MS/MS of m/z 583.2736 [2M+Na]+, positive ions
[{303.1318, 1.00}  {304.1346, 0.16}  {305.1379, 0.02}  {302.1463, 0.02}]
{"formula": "C14H20N2O4", "fragments": "303.1318 C14H20N2NaO4+", "instrument": "Bruker timsTOF Pro 2", "collision_energy": "20 eV", "ccs": "232.9"}
